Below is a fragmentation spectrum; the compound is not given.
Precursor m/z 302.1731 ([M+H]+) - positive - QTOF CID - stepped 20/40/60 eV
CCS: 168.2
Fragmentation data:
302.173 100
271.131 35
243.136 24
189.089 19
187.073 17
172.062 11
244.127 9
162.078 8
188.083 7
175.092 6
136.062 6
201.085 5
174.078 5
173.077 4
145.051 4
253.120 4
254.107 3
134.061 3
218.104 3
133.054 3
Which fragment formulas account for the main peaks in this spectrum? 271.131 C13H15N6O+; 243.136 C12H15N6+; 189.089 C8H9N6+
State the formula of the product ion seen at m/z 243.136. C12H15N6+
Provide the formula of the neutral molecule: C14H19N7O
Compound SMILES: CNC(=O)C1CCN(c2ncnc(-n3cccn3)c2N)CC1
Known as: 1-[5-amino-6-(1H-pyrazol-1-yl)pyrimidin-4-yl]-N-methylpiperidine-4-carboxamide
